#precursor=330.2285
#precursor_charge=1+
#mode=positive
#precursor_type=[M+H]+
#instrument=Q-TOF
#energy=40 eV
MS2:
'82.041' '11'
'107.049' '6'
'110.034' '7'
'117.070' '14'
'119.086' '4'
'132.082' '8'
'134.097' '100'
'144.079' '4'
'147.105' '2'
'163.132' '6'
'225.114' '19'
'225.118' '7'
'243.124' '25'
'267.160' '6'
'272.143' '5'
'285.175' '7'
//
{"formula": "C18H27N5O", "rdbe": "8", "smiles": "Cc1ccc(C(CNC(=O)Cc2nncn2C(C)C)N(C)C)cc1"}
